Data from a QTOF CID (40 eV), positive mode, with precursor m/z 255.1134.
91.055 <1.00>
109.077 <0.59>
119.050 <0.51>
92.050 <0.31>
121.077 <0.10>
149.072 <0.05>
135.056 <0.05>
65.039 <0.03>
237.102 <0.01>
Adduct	[M+H]+
Candidate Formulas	C12H15FN2O3 (-2.2 ppm), C15H14N2O2 (+2.3 ppm), C13H19O3P (-4.2 ppm); 18 CHNOPSFCl formulas within 10 ppm
Formula	C15H14N2O2
Fragments	149.072 C8H9N2O+, 135.056 C7H7N2O+, 121.077 C7H9N2+, 119.050 C8H7O+, 109.077 C6H9N2+, 92.050 C6H6N+, 91.055 C7H7+, 65.039 C5H5+
Rdbe	10
Smiles	Cc1cccc(NC(=O)C2COc3ccccc32)n1
Name	N-(6-methylpyridin-2-yl)-2,3-dihydro-1-benzofuran-3-carboxamide
